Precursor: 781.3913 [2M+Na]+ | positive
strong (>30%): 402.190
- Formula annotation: C21H25N5O2
- Note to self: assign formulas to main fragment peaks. 402.190 C21H25N5NaO2+
- Which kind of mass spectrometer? Bruker timsTOF Pro 2
- Collision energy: stepped 20/40/60 eV
- Collision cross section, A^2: 281.1
